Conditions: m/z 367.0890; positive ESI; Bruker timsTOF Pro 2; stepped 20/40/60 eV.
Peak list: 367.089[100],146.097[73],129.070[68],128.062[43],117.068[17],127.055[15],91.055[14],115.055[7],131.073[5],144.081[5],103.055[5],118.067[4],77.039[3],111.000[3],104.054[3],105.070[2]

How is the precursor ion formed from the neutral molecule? [M+H]+. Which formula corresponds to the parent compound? C17H19ClN2O3S. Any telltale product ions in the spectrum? 91.055 = benzyl/tropylium; 77.039 = phenyl. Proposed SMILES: C1(NS(=O)(=O)c2cc(Cl)ccc2OC)CNCC1c1ccccc1.
